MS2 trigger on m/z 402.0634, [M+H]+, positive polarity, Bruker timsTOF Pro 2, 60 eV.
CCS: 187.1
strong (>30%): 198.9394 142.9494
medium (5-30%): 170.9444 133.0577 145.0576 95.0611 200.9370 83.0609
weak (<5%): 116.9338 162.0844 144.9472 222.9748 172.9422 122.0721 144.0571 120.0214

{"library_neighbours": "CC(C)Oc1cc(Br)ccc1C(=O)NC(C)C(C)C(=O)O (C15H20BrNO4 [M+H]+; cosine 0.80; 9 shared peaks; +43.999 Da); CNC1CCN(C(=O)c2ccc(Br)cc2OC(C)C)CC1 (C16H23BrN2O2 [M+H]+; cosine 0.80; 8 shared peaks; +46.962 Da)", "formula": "C16H18BrF2N3O2", "fragments": "198.9394 C7H4BrO2+, 170.9444 C6H4BrO+, 142.9494 C5H4Br+", "smiles": "CC(C)Oc1cc(Br)ccc1C(=O)NCCc1nccn1C(F)F"}
